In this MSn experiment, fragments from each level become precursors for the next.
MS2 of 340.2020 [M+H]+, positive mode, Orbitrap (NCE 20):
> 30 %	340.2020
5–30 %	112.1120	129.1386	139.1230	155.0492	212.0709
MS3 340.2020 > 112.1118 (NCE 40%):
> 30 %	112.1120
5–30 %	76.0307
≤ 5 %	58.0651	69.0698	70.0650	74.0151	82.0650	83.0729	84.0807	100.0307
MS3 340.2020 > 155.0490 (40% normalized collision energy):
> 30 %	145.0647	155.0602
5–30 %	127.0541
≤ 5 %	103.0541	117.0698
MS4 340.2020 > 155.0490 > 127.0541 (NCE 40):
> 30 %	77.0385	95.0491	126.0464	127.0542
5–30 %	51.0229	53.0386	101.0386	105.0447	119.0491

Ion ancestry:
C20H26N3O2+ -(C13H12N2O2)-> C7H14N+
C20H26N3O2+ -(C9H19N3O)-> C11H7O+ -(CO)-> C10H7+
Based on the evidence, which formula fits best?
C20H25N3O2
Inferred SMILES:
c1cccc2ccc(C(=O)NCC(=O)NCC3CCN(C)CC3)cc12
